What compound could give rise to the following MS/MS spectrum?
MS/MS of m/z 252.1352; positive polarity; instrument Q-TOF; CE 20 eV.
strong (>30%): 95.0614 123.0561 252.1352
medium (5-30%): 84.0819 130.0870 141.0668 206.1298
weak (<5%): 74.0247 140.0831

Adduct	[M+H]+
Neutral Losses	CH2O2 (formic acid (or H2O + CO)) to 206.1298
Formula	C12H17N3O3
Rdbe	6
Groups	carboxylic acid, amide, pyrazole
Smiles	O=C(Cc1cnn(C)c1)NC(CC1CC1)C(=O)O
